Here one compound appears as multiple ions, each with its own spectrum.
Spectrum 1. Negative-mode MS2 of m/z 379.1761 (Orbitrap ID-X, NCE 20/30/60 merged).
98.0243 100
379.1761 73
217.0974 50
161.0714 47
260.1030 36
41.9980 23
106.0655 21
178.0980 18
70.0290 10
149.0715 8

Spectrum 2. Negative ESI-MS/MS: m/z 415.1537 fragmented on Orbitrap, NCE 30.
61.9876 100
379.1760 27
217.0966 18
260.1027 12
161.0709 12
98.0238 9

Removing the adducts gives 380.1834 from 379.1761 as [M-H]-; 380.1843 from 415.1537 as [M+Cl]-.
formula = C21H24N4O3
fragments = from the [M-H]- precursor, 260.1030 C13H14N3O3-; 217.0974 C12H13N2O2-; 161.0714 C9H9N2O-; 98.0243 C4H4NO2-; 41.9980 CNO-
smiles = O=C(CCNC(=O)C1CC(=O)N(Cc2ccccc2)C1)NCc1cccnc1
name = 3-[(1-benzyl-5-oxopyrrolidin-3-yl)formamido]-N-[(pyridin-3-yl)methyl]propanamide
